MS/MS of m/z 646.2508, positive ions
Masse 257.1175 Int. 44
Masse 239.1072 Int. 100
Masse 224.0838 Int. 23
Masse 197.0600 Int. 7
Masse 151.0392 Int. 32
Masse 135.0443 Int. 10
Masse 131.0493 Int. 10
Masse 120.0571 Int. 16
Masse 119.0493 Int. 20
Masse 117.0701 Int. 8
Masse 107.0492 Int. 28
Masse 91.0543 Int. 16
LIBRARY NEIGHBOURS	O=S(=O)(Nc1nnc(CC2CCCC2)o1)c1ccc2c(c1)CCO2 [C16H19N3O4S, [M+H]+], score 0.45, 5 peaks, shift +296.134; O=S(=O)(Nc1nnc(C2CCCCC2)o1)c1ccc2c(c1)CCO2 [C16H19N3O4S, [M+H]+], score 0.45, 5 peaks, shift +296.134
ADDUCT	[M+NH4]+
NEUTRAL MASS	628.2156
FORMULA	C32H36O13
CLASS	Phenylpropanoids and polyketides / Macrolides and analogues
NP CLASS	Terpenoids; Monoterpenoids
SMILES	CC=C1C(OC2OC(CO)C(O)C(O)C2O)OC=C2C(=O)OCCc3ccc(O)c(c3)Oc3ccc(cc3)CCOC(=O)CC21
REPORTED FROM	Fraxinus uhdei
INSTRUMENT	Orbitrap ID-X
COLLISION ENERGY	NCE 60%
